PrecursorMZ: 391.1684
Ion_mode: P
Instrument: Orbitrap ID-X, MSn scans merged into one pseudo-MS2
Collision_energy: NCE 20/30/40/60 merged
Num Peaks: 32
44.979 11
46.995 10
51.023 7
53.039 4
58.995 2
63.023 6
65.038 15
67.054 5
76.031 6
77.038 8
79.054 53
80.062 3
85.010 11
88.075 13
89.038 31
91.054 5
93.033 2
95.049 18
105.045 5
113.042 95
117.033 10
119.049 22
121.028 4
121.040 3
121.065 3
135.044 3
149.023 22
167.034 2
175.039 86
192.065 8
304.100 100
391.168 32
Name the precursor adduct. [M+H]+
What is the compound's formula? C20H26N2O4S
Peak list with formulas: 304.100 C16H18NO3S+; 175.039 C10H7O3+; 113.042 C6H9S+
What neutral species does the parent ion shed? C4H9NO (morpholine) to 304.100
Proposed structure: COc1cccc2cc(C(=O)NCC3(N4CCOCC4)CCSCC3)oc12
